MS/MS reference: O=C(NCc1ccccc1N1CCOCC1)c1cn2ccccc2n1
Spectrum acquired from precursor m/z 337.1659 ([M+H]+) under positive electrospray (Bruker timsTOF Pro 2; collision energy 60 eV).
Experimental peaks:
90.034   94, 91.054   562, 105.070   80, 117.045   321, 117.058   297, 118.066   999, 120.081   443, 130.066   235, 131.073   347, 132.081   265, 133.088   145, 134.096   73, 145.040   806, 146.097   341, 148.113   389, 176.108   193
